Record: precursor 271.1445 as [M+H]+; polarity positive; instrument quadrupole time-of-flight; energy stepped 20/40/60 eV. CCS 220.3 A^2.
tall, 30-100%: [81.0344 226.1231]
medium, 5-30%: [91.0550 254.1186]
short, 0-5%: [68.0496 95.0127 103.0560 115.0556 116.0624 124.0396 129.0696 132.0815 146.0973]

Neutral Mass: 270.1368
Precursor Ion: C16H19N2O2+
Fragments: 254.1186 C16H16NO2+, 226.1231 C15H16NO+, 81.0344 C5H5O+
Neutral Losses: H3N (ammonia) to 254.1186; CH3NO (formamide (or NH3 + CO)) to 226.1231
Diagnostic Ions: 91.0550 = benzyl/tropylium
Formula: C16H18N2O2
Rdbe: 9
Groups: amide, primary amine, benzene ring, furan
Smiles: CC1c2ccccc2CCN1C(=O)c1ccc(CN)o1
